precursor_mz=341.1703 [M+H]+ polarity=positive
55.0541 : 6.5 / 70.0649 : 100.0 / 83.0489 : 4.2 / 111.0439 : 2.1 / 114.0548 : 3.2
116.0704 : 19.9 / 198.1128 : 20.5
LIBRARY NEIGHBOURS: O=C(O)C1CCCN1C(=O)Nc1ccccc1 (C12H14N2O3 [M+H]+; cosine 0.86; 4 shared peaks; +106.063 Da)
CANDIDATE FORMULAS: C16H24N2O6 (-1.2 ppm), C22H22F2O (-2.5 ppm), C14H24ClF3N4 (-3.3 ppm), C17H28N2OS2 (-3.8 ppm), C13H25FN2O7 (-4.6 ppm); 22 CHNOPSFCl formulas within 5 ppm
FORMULA: C16H24N2O6
RDBE: 6
NAME: Miridesap
SMILES: O=C(O)C1CCCN1C(=O)CCCCC(=O)N1CCCC1C(=O)O
INSTRUMENT: Orbitrap ID-X
COLLISION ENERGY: 60% (normalized)
